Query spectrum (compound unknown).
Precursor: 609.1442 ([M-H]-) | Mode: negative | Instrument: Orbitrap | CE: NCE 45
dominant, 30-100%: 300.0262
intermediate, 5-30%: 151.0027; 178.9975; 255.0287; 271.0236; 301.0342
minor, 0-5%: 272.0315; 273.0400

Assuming [M-H]-, subtracting the adduct gives 609.1442 + 1.0073 = 610.1515 Da for the neutral.
Even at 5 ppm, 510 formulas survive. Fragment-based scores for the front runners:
C27H33Cl2N4O6P 0.0 ppm, 100%
C24H30N6O9S2 -0.2 ppm, 100%
C27H30O16 -3.1 ppm, 100%
Coverage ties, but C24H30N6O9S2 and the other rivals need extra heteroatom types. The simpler C27H30O16 is right (-3.1 ppm; RDBE 13).
Explained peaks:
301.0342 C15H9O7-, loss of C12H20O9
300.0262 C15H8O7-, loss of C12H21O9
271.0236 C14H7O6-, loss of C13H22O10
255.0287 C14H7O5-, loss of C13H22O11
151.0027 C7H3O4-, loss of C20H26O12; flavonoid A-ring RDA ion (1,3A-)
Origin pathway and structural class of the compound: Shikimates and Phenylpropanoids / Flavonoids / Flavonols
Which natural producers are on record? Hypericum perforatum, Styphnolobium japonicum, Vitis vinifera, Ginkgo biloba and 666 more
Everything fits RUTIN, C27H30O16, SMILES CC1OC(OCC2OC(Oc3c(-c4ccc(O)c(O)c4)oc4cc(O)cc(O)c4c3=O)C(O)C(O)C2O)C(O)C(O)C1O.
